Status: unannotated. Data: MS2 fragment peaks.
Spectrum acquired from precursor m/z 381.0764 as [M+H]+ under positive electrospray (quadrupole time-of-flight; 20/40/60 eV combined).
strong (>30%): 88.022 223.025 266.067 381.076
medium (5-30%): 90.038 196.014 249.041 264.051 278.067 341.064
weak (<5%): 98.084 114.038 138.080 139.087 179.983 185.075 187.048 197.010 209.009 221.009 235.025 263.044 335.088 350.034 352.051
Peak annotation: 341.064 C14H15ClFN4OS+, 278.067 C11H12ClF3N3+, 266.067 C10H12ClF3N3+, 264.051 C10H10ClF3N3+, 249.041 C10H9ClF3N2+, 223.025 C8H7ClF3N2+, 90.038 C3H8NS+, 88.022 C3H6NS+. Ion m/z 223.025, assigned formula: C8H7ClF3N2+. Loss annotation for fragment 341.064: F2H2. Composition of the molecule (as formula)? C14H16ClF3N4OS. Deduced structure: c1c(C(F)(F)F)cnc(N2CCN(C(=O)C3CSCN3)CC2)c1Cl.
